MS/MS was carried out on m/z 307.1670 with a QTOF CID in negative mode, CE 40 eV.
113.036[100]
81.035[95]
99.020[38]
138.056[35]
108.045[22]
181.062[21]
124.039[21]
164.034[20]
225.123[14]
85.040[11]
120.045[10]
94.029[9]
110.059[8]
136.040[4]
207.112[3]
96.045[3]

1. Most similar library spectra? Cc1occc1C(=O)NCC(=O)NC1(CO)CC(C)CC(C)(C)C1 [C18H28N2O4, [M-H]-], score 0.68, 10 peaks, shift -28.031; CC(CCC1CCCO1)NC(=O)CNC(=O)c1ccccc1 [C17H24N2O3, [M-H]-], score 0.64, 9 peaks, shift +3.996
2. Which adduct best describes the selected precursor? [M-H]-
3. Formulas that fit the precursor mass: C17H20N6 (-2.2 ppm), C16H24N2O4 (+2.2 ppm), C10H25N6O3P (+5.5 ppm), C17H25FN2S (+6.6 ppm), C16H24F4O (-6.7 ppm); 22 CHNOPSFCl formulas within 10 ppm
4. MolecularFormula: C16H24N2O4
5. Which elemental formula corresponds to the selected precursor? C16H23N2O4-
6. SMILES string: Cc1occc1C(=O)NCC(=O)NCC1(O)CCCCCC1
7. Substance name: N-[(1-hydroxycycloheptyl)methyl]-2-[(2-methylfuran-3-yl)formamido]acetamide
